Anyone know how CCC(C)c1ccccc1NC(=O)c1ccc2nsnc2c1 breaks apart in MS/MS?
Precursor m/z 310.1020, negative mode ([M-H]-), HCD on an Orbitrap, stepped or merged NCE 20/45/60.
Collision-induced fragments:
+++ [30-100%] at m/z 135.0016 [C6H3N2S-] / 153.0120 / 310.1013 [C17H16N3OS-].
++ [5-30%] at m/z 107.9907 / 108.9860.
+ [0-5%] at m/z 56.9799 / 57.9751 / 174.0918 [C11H12NO-].
